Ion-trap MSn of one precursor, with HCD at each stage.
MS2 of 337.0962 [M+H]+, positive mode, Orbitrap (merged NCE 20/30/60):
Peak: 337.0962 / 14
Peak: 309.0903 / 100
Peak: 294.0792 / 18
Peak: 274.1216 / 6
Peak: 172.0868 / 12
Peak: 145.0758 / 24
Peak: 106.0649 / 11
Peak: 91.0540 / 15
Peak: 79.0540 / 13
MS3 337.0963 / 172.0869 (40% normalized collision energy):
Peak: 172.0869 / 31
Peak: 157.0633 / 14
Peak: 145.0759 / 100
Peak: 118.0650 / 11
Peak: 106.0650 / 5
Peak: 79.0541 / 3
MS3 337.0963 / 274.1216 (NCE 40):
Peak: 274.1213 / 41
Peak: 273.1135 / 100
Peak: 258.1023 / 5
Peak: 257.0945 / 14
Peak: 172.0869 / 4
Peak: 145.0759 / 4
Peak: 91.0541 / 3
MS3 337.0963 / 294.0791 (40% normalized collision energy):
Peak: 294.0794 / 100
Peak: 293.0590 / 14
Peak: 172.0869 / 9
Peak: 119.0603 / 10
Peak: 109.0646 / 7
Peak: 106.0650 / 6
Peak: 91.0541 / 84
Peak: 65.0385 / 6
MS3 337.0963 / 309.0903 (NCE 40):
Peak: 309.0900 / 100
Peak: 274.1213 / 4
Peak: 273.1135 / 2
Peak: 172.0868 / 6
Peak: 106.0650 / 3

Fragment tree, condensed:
C17H14ClN6+, minus HN3 gives C17H13ClN3+
C17H14ClN6+, minus N2 gives C17H14ClN4+
- Identify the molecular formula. C17H13ClN6
- SMILES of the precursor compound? Cc1ccc(-n2nnnc2-c2cnn(-c3ccc(Cl)cc3)c2)cc1
- Common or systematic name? 5-[1-(4-chlorophenyl)-1H-pyrazol-4-yl]-1-(4-methylphenyl)-1H-tetraazole
